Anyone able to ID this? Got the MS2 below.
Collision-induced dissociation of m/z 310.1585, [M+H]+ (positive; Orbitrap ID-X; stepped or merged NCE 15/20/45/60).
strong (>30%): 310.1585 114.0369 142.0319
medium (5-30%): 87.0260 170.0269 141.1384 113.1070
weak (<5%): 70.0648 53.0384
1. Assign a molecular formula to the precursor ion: C15H24N3O2S+
2. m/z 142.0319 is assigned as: C6H8NOS+
3. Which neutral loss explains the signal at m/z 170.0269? C8H16N2
4. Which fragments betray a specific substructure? 70.0648 = pyrrolinium (proline/pyrrolidine immonium)
5. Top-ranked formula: C15H23N3O2S
6. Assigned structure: c1(=O)sc(C)c(C)n1CC(=O)N1CCC(N2CCCC2)C1
